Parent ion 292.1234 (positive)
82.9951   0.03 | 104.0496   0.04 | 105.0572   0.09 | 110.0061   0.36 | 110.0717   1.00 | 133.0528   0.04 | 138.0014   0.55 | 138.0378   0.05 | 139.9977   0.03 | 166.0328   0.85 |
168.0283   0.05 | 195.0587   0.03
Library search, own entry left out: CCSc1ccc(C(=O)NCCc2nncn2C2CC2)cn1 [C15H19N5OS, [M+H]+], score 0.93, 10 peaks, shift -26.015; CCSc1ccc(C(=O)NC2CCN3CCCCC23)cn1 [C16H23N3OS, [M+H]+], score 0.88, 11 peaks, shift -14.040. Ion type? [M+H]+. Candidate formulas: C14H23Cl2NO (+1.6 ppm), C13H17N5OS (+2.6 ppm), C7H17ClF3N7 (-8.5 ppm); 26 CHNOPSFCl formulas within 10 ppm. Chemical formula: C13H17N5OS. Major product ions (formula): 166.0328 C8H8NOS+, 138.0014 C6H4NOS+, 110.0717 C5H8N3+. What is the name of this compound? 6-(ethylsulfanyl)-N-[2-(4-methyl-4H-1,2,4-triazol-3-yl)ethyl]pyridine-3-carboxamide. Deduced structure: CCSc1ccc(C(=O)NCCc2nncn2C)cn1. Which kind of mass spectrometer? Bruker timsTOF Pro 2. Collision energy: 40 eV. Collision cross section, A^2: 173.9.
